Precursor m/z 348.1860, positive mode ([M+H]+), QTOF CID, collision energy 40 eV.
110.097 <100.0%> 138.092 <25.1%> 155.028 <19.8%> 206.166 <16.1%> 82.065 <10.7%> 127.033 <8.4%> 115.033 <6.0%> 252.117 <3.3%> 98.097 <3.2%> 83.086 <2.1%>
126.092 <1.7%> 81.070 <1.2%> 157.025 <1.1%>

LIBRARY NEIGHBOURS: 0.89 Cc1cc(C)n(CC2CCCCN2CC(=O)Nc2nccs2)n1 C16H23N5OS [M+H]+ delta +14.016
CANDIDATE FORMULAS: C11H24F3N5O4 (+2.0 ppm), C17H25N5OS (+2.1 ppm), C14H29N5OS2 (-7.6 ppm); 35 CHNOPSFCl formulas within 10 ppm
FORMULA: C17H25N5OS
FRAGMENTS: 252.117 C12H18N3OS+, 206.166 C12H20N3+, 155.028 C6H7N2OS+, 138.092 C8H12NO+, 127.033 C5H7N2S+, 115.033 C4H7N2S+, 110.097 C7H12N+, 82.065 C5H8N+
SMILES: Cc1cc(C)n(CC2CCCCN2CC(=O)N(C)c2nccs2)n1
NAME: 2-{2-[(3,5-dimethyl-1H-pyrazol-1-yl)methyl]piperidin-1-yl}-N-methyl-N-(1,3-thiazol-2-yl)acetamide
